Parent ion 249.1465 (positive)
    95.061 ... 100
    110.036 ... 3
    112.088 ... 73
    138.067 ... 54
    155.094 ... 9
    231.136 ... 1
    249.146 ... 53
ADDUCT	[M+H]+
CANDIDATE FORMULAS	C11H16N6O (+2.7 ppm), C16H18F2 (+6.3 ppm), C6H16F4N6 (+7.9 ppm); 11 CHNOPSFCl formulas within 10 ppm
FORMULA	C11H16N6O
FRAGMENTS	138.067 C6H8N3O+; 112.088 C5H10N3+; 95.061 C5H7N2+
SMILES	CCn1ccc(NC(=O)NCCc2cn[nH]c2)n1
INSTRUMENT	Bruker timsTOF Pro 2
COLLISION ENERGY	20 eV
CCS	156.9
